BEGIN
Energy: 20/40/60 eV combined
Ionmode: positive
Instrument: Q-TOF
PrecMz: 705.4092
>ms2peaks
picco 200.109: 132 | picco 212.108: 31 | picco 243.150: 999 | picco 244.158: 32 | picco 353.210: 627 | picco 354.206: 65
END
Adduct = [2M+H]+
Formula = C19H24N6O
Precursor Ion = C38H49N12O2+
Fragments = 353.210 C19H25N6O+; 243.150 C15H19N2O+; 212.108 C14H14NO+; 200.109 C13H14NO+
Smiles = C1(n2nnnc2CN2CCC(c3c[nH]c4ccc(OC)cc34)CC2)CC1
